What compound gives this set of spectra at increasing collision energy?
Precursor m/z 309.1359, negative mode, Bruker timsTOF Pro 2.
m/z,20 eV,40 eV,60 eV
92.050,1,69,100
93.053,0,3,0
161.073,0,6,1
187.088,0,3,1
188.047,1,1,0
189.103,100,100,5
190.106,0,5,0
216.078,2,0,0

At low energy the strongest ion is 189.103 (C11H13N2O-), but at high energy 92.050 (C6H6N-) outgrows it.
Ion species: [M-H]-. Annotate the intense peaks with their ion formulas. 189.103 C11H13N2O-, 92.050 C6H6N-. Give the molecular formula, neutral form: C17H18N4O2. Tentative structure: O=C(Nc1ccccc1)C1CCCN1C(=O)Nc1ccncc1.
